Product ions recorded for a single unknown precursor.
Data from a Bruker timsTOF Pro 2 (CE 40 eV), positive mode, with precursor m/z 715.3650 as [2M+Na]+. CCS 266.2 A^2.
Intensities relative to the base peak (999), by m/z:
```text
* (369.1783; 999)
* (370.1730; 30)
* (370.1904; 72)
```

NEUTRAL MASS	346.1893
PRECURSOR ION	C38H52N4NaO8+
FORMULA	C19H26N2O4
SMILES	CC(=O)Nc1ccc(NC(=O)C(C)(CC(=O)O)C2CCCCC2)cc1
